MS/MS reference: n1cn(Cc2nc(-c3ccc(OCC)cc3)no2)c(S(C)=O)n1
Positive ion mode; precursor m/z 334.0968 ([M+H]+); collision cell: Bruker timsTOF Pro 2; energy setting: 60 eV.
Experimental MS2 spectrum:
peak 175.0876 24 [C10H11N2O+]
peak 147.0555 100 [C8H7N2O+]
peak 134.0477 75 [C5H4N5+]
peak 133.0399 54 [C7H5N2O+]
peak 130.0074 8 [C3H4N3OS+]
peak 119.0366 59
peak 118.0532 6 [C7H6N2+]
peak 108.0440 15
peak 107.0366 22
peak 102.9963 66
peak 95.0498 8 [C6H7O+]
peak 93.0339 54 [C6H5O+]
peak 92.0491 10
peak 91.0544 20 [C7H7+]
peak 81.0336 15
peak 79.0420 6
peak 77.0389 33 [C6H5+]
peak 75.9854 22
peak 71.9900 9
peak 65.0389 22 [C5H5+]
